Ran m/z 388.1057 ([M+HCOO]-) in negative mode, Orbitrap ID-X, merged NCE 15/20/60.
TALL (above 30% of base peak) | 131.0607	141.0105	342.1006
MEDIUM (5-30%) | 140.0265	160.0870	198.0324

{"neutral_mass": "343.1088", "fragments": "342.1006 C18H17ClN3O2-, 198.0324 C9H9ClNO2-, 160.0870 C9H10N3-, 141.0105 C7H6ClO-, 140.0265 C7H7ClN-, 131.0607 C8H7N2-", "neutral_losses": "CH2O2 (formic acid from the adduct) to 342.1006", "formula": "C18H18ClN3O2", "smiles": "Cc1cc(Cl)ccc1OCC(=O)NCCc1nc2ccccc2[nH]1"}
